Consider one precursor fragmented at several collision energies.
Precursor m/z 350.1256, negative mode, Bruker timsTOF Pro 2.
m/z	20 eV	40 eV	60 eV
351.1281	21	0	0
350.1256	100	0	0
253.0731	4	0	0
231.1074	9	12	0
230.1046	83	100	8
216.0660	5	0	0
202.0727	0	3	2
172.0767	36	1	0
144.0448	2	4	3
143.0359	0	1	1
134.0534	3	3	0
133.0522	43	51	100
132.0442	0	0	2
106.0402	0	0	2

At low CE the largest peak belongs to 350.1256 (C18H16N5O3-); by high CE, 133.0522 (C6H5N4-) is largest.
adduct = [M-H]-
fragments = 230.1046 C11H12N5O-; 172.0767 C11H10NO-; 133.0522 C6H5N4-
formula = C18H17N5O3
smiles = O=C(Nc1ccc2nncn2c1)C1CCCN1C(=O)c1ccccc1O
name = 1-(2-hydroxybenzoyl)-N-{[1,2,4]triazolo[4,3-a]pyridin-6-yl}pyrrolidine-2-carboxamide
